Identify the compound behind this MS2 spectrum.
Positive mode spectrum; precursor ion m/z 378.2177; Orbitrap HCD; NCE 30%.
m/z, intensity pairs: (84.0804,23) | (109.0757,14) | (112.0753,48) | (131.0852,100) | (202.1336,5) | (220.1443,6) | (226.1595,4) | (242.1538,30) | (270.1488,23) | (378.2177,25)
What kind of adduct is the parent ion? [M+H]+
Neutral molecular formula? C23H27N3O2
Tentative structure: C1CCC1(C(=O)N1CCCC(C(=O)Nc2ccc(C)cn2)C1)c1ccccc1
